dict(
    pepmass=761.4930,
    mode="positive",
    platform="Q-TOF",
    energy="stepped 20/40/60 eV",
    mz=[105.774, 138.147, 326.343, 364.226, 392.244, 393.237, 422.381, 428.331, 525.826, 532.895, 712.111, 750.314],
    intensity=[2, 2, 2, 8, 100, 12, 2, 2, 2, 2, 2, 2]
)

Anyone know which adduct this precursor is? [2M+Na]+
What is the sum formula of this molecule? C21H31N5O
What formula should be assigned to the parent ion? C42H62N10NaO2+
